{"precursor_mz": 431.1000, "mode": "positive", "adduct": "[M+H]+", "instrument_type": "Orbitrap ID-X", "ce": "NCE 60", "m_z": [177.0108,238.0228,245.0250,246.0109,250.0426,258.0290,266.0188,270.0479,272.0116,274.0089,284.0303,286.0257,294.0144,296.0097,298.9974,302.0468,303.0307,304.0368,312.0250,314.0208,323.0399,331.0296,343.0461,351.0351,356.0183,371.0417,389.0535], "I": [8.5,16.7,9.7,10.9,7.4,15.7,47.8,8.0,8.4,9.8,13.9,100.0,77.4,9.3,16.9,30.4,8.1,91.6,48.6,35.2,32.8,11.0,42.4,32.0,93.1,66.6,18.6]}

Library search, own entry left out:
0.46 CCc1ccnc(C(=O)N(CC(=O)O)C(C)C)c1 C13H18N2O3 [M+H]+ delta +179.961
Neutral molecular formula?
C17H17F3N4O4S
Fragment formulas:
389.0535 C14H12F3N4O4S+; 371.0417 C14H10F3N4O3S+
Which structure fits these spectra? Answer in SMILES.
Cc1[nH]nc(C(F)(F)F)c1Cc1sc2c(c1C(=O)O)c(=O)n(C)c(=O)n2C(C)C
